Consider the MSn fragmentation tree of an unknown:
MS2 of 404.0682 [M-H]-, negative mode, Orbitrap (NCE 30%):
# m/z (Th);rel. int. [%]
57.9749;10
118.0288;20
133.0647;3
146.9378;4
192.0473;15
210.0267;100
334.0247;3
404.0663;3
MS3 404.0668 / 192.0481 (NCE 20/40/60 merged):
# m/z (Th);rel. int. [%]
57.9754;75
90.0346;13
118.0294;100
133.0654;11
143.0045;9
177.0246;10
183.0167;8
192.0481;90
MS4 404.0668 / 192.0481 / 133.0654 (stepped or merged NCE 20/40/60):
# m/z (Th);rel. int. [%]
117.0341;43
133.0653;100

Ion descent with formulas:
C19H13F3N3O2S-, minus C9H3F3N2O gives C10H10NOS-, minus CHNS gives C9H9O-
- Candidate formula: C19H14F3N3O2S
- Predicted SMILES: CC1(C)C(=O)N(c2ccc(C#N)c(C(F)(F)F)c2)C(=S)N1c1ccc(O)cc1
